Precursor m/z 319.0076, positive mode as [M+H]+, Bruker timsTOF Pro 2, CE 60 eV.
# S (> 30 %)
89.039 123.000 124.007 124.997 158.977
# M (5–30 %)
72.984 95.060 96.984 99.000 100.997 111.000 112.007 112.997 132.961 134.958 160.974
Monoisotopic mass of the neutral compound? 317.9997. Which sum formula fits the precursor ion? C12H13Cl2N2O2S+. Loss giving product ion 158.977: C5H8N2O2S. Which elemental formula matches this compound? C12H12Cl2N2O2S. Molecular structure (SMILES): Cc1cc(C)n(S(=O)(=O)c2cc(C)c(Cl)cc2Cl)n1.
